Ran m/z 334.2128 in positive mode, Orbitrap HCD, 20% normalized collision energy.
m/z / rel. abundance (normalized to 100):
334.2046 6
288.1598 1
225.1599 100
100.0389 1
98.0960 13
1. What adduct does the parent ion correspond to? [M+H]+
2. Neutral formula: C18H27N3O3
3. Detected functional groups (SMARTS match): urea, pyridine, piperidine
4. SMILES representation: Cc1cc(OCC2CCCN(C(=O)NC3CCOCC3)C2)ccn1
